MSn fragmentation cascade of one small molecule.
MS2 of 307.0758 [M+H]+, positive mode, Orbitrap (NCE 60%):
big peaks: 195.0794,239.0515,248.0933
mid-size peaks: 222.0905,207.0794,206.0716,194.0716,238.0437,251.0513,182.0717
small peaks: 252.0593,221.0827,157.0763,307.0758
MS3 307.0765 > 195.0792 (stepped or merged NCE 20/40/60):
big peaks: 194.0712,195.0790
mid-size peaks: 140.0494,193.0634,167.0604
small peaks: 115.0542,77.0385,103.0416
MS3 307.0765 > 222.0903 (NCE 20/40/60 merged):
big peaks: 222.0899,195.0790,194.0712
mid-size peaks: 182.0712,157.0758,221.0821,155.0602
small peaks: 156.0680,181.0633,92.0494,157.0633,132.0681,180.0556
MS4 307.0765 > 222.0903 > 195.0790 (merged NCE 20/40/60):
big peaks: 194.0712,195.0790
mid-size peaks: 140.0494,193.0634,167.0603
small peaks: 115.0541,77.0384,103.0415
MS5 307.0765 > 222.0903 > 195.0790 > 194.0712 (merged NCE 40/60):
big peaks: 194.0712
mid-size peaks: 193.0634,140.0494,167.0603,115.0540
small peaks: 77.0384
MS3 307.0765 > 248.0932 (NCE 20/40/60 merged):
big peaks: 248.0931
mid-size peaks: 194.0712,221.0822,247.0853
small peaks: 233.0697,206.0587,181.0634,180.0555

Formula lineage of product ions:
C15H11N6S+ -(CHNS)-> C14H10N5+
Formula	C15H10N6S
Smiles	Cc1cc(Sc2ncn[nH]2)n2c(nc3ccccc32)c1C#N
